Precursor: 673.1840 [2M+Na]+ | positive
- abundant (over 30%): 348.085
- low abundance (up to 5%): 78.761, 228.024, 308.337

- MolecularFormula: C15H19NO5S
- Anyone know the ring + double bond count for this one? 7
- Functional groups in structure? carboxylic acid; amide; sulfone; benzene ring
- Translate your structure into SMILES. O=C(CCc1ccc(C(=O)O)cc1)NCC1CCS(=O)(=O)C1
- Proposed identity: 4-(2-{[(1,1-dioxo-1lambda6-thiolan-3-yl)methyl]carbamoyl}ethyl)benzoic acid
- Instrument: Bruker timsTOF Pro 2
- CE: 20 eV
- Collision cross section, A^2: 235.5
